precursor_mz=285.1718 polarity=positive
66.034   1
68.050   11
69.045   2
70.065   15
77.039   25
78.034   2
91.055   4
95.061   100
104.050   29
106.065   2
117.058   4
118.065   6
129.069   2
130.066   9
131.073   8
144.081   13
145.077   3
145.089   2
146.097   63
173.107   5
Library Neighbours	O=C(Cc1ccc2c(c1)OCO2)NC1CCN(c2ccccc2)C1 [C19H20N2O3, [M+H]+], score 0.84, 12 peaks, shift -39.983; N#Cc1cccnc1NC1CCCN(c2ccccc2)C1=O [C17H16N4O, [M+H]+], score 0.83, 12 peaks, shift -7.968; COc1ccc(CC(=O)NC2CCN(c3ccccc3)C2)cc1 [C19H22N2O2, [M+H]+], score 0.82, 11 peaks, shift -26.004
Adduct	[M+H]+
Neutral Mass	284.1637
Candidate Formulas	C16H20N4O (+2.9 ppm), C14H25N2O2P (-3.0 ppm), C11H26FN2O3P (-7.0 ppm); 16 CHNOPSFCl formulas within 10 ppm
Formula	C16H20N4O
Precursor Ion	C16H21N4O+
Fragments	146.097 C10H12N+, 104.050 C7H6N+, 95.061 C5H7N2+
Smiles	Cc1c[nH]nc1CNC1CCCN(c2ccccc2)C1=O
Name	3-{[(4-methyl-1H-pyrazol-3-yl)methyl]amino}-1-phenylpiperidin-2-one
Instrument	Bruker timsTOF Pro 2
Collision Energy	60 eV
Ccs	169.7
